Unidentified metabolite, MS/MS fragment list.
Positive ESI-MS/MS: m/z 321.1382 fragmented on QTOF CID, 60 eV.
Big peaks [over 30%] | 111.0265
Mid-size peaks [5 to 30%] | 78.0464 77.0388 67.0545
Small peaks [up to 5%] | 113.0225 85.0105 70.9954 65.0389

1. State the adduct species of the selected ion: [M+H]+
2. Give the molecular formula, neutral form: C15H20N4O2S
3. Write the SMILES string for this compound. COC(=O)c1cn(C2CCN(Cc3ccc(C)s3)CC2)nn1
